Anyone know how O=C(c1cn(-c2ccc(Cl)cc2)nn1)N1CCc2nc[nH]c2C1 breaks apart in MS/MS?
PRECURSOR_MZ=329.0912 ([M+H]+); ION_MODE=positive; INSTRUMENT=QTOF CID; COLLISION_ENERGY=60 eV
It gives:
intense, > 30 %: 80.050 [C5H6N+]	95.061 [C5H7N2+]	107.061 [C6H7N2+]	111.000 [C6H4Cl+]	117.058	122.072 [C6H8N3+]	150.011	180.021
moderate, 5–30 %: 89.039	90.047	105.045 [C6H5N2+]	116.050	123.000	125.015 [C7H6Cl+]	131.061	138.011	139.006	144.045	145.053	178.005
